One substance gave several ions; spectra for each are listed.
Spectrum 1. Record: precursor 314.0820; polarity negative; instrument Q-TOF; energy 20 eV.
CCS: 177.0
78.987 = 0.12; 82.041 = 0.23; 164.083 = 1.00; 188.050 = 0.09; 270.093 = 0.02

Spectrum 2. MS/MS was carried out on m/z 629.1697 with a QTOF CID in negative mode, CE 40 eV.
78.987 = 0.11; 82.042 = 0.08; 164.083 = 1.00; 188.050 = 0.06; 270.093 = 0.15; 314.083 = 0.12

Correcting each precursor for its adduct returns 315.0893 from 314.0820 as [M-H]-; 315.0885 from 629.1697 as [2M-H]-.
So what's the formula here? C12H17N3O5S. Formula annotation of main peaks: from the [M-H]- precursor, 188.050 C6H10N3O2S-; 164.083 C8H10N3O-; 82.041 C3H4N3-; 78.987 CH3O2S-. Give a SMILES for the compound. CS(=O)(=O)CCn1ccc(NC(=O)C2(C(=O)O)CCC2)n1. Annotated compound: 1-{[1-(2-methanesulfonylethyl)-1H-pyrazol-3-yl]carbamoyl}cyclobutane-1-carboxylic acid.
